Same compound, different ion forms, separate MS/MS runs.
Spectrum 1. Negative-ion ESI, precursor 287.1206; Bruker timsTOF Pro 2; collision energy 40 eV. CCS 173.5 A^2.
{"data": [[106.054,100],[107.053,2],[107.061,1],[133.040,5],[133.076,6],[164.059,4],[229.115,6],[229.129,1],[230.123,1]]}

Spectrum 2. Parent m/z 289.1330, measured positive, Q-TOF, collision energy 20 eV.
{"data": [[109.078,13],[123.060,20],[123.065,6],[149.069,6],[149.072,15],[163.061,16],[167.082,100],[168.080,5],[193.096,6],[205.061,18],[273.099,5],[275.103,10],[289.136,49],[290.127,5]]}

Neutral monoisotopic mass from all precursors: 288.1279 from 287.1206 as [M-H]-, 288.1257 from 289.1330 as [M+H]+.
FORMULA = C16H17FN2O2
FRAGMENTS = from the [M+H]+ precursor, 193.096 C10H13N2O2+, 163.061 C9H9NO2+, 149.069 C8H9N2O+, 123.065 C7H9NO+, 123.060 C8H8F+
SMILES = CC(Nc1cccc(NC(=O)CO)c1)c1cccc(F)c1
